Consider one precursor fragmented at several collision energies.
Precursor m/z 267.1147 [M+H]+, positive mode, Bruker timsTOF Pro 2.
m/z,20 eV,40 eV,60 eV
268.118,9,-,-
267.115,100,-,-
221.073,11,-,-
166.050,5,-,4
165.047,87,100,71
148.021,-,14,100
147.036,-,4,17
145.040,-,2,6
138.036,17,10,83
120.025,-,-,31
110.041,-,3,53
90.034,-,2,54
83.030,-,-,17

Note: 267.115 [C13H16FN2O3+] is the top peak at low CE, replaced by 148.021 [C8H3FNO+] once the energy is high.
{"fragments": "221.073 C11H10FN2O2+; 165.047 C8H6FN2O+; 148.021 C8H3FNO+; 147.036 C8H4FN2+", "formula": "C13H15FN2O3", "smiles": "CCOCC(O)Cn1cnc2cccc(F)c2c1=O"}
